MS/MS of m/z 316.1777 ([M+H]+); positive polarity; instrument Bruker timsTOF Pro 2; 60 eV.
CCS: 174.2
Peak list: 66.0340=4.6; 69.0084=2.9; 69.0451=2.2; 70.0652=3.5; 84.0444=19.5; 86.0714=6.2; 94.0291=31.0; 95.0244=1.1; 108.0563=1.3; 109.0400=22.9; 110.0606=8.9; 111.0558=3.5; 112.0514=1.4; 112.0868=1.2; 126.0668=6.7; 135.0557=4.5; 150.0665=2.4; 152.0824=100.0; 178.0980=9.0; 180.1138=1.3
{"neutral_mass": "315.1695", "precursor_ion": "C16H22N5O2+", "fragments": "178.0980 C9H12N3O+, 152.0824 C7H10N3O+, 135.0557 C7H7N2O+, 111.0558 C5H7N2O+, 109.0400 C5H5N2O+, 94.0291 C5H4NO+, 84.0444 C4H6NO+, 66.0340 C4H4N+", "formula": "C16H21N5O2", "rdbe": "9", "groups": "amide; aniline nitrogen; piperazine; pyrimidine", "smiles": "CCOc1cc(C)nc(N2CCN(C(=O)c3ccc[nH]3)CC2)n1"}
